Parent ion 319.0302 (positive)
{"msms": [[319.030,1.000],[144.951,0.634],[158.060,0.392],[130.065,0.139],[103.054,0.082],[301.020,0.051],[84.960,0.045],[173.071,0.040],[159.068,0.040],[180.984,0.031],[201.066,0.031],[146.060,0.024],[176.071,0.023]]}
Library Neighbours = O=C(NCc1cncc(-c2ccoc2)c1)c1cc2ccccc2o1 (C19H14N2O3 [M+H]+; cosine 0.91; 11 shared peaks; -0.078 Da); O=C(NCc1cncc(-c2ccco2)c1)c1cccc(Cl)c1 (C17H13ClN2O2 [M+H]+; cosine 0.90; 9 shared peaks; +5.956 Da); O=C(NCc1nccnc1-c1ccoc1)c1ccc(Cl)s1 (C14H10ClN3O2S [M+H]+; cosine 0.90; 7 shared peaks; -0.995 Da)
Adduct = [M+H]+
Candidate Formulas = C15H11ClN2O2S (-0.2 ppm), C8H10F3N2O6P (+0.2 ppm), C13H7FN4O3S (+2.0 ppm); 45 CHNOPSFCl formulas within 5 ppm
Formula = C15H11ClN2O2S
Fragments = 301.020 C15H10ClN2OS+, 173.071 C10H9N2O+, 158.060 C10H8NO+, 144.951 C5H2ClOS+, 130.065 C9H8N+
Neutral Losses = H2O (water) to 301.020
Smiles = O=C(NCc1cncc(-c2ccoc2)c1)c1ccc(Cl)s1
Instrument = Orbitrap ID-X
Collision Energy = merged NCE 20/45/60
